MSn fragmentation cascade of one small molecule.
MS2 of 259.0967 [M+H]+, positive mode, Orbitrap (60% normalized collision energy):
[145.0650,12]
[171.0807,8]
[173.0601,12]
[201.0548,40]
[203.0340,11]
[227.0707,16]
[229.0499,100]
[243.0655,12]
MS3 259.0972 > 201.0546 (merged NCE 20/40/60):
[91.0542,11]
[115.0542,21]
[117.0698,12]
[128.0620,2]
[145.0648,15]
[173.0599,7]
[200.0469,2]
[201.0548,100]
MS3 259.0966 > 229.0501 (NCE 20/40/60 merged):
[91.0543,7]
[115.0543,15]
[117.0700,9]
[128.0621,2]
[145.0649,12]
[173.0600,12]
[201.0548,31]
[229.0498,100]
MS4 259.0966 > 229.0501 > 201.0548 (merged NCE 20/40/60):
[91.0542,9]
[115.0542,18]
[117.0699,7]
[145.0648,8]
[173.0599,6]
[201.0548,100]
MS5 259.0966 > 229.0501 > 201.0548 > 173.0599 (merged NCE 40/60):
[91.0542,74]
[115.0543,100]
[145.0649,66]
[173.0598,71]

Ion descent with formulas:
C15H15O4+ -(C3H6O)-> C12H9O3+
C15H15O4+ -(C2H6)-> C13H9O4+ -(CO)-> C12H9O3+ -(CO)-> C11H9O2+
{"formula": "C15H14O4", "name": "Xanthoxyletin", "smiles": "COc1c2c(cc3oc(=O)ccc13)OC(C)(C)C=C2", "reported_from": "Clausena excavata, Citrus maxima, among others"}
